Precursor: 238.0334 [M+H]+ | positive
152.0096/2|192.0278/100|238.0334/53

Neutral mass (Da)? 237.0260. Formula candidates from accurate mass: C9H2F3N5 (-0.4 ppm), C11H8FNO2S (+0.6 ppm), C8H9F2NO3S (-4.2 ppm); 6 CHNOPSFCl formulas within 5 ppm. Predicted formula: C11H8FNO2S. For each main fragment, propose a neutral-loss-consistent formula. 192.0278 C10H7FNS+. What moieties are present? carboxylic acid; benzene ring; thiazole; aryl fluoride. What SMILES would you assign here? O=C(O)Cc1nc(-c2ccccc2F)cs1. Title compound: 2-[4-(2-fluorophenyl)-1,3-thiazol-2-yl]acetic Acid. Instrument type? Orbitrap ID-X. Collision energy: 20% (normalized).
